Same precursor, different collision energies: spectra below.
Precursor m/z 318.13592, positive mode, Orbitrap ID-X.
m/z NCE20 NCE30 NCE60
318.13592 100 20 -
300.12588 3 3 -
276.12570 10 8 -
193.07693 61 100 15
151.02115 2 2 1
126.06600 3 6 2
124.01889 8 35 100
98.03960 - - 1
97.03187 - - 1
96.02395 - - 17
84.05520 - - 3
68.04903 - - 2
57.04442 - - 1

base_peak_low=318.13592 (C15H17FN5O2+); base_peak_high=124.01889 (C6H3FNO+)
ADDUCT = [M+H]+
FRAGMENTS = 276.12570 C13H15FN5O+; 193.07693 C10H10FN2O+; 124.01889 C6H3FNO+; 96.02395 C5H3FN+
FORMULA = C15H16FN5O2
SMILES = CC(=O)Nc1cnn(C2CCN(C(=O)c3ccncc3F)C2)c1
